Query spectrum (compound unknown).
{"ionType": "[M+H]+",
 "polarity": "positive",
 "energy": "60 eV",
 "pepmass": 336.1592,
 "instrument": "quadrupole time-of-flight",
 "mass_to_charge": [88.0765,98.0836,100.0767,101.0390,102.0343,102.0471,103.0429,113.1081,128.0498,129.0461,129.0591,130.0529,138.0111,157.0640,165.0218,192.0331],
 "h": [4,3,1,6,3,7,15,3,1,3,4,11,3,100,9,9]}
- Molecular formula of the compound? C16H22ClN5O
- Structure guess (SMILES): CC1CN(CCO)CCN1Cc1ccc(Cl)cc1-n1cncn1
- Name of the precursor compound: 2-(4-{[4-chloro-2-(1H-1,2,4-triazol-1-yl)phenyl]methyl}-3-methylpiperazin-1-yl)ethan-1-ol
